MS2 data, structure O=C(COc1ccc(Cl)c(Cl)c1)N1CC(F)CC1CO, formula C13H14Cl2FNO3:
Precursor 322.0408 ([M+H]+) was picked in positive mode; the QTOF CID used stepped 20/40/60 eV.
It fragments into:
322.0410 100 C13H15Cl2FNO3+
143.0746 69 C7H10FNO+
102.0717 63 C5H9FN+
144.9613 57
304.0310 54 C13H13Cl2FNO2+
132.0824 42 C6H11FNO+
174.9709 42 C7H5Cl2O+
111.0001 32 C6H4Cl+
130.0667 31 C6H9FNO+
CCS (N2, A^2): 171.0
